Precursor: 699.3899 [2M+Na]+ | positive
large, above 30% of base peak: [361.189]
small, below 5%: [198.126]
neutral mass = 338.1994
formula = C21H26N2O2
groups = methoxy; urea; benzene ring
smiles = N(Cc1ccccc1OC)C(=O)N(CCC)C1CCc2ccccc21
name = 3-(2,3-dihydro-1H-inden-1-yl)-1-[(2-methoxyphenyl)methyl]-3-propylurea
instrument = Bruker timsTOF Pro 2
collision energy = stepped 20/40/60 eV
ccs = 258.9
